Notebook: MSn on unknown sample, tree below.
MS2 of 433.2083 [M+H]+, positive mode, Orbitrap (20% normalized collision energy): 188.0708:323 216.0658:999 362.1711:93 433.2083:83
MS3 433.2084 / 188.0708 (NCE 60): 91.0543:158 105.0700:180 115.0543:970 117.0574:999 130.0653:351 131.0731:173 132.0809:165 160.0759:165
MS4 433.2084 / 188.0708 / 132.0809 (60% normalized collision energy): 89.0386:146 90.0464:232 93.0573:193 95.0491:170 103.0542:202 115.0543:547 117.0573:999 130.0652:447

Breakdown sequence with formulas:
C21H29N4O6+, minus C10H19N3O4 gives C11H10NO2+, minus C2O2 gives C9H10N+
FORMULA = C21H28N4O6
SMILES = Cc1c(CC(=O)NCCCCC(NC(=O)C(C)N)C(=O)O)c(=O)oc2cc(N)ccc12
NAME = D-Ala-Lys-AMCA
